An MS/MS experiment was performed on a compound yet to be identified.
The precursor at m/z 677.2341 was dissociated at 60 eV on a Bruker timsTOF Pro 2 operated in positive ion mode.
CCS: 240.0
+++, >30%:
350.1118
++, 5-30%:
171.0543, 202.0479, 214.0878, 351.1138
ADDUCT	[2M+Na]+
FORMULA	C17H17N3O4
SMILES	COc1cccc(-c2noc(C(C)NC(=O)c3ccoc3C)n2)c1
